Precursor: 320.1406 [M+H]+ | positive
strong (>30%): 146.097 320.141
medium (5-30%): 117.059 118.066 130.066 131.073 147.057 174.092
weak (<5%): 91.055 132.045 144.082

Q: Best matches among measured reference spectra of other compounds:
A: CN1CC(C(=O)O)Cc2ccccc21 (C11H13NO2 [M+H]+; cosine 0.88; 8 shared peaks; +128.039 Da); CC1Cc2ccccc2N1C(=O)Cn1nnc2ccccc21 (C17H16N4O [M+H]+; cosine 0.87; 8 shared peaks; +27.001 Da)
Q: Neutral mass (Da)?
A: 319.1321
Q: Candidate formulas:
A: C10H19FN7O2P (+3.6 ppm), C19H17N3O2 (+3.9 ppm), C9H23F2N5OS2 (+6.6 ppm), C24H17N (-8.7 ppm); 43 CHNOPSFCl formulas within 10 ppm
Q: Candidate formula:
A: C19H17N3O2
Q: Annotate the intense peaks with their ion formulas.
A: 146.097 C10H12N+; 131.073 C9H9N+; 130.066 C9H8N+
Q: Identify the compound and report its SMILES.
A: c12ccccc1n(CC(=O)N1c3ccccc3CC1C)c(=O)cn2
Q: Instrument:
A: Bruker timsTOF Pro 2
Q: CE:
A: 20/40/60 eV combined
